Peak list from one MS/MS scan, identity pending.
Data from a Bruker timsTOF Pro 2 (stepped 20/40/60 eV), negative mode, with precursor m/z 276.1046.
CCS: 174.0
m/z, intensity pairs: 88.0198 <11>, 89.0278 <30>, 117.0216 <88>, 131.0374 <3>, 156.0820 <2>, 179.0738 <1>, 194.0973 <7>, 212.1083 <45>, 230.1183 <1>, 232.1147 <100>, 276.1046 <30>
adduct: [M-H]-
formula: C15H16FNO3
smiles: O=C(O)c1ccc(C(=O)NCC2(C3CC3)CC2)c(F)c1
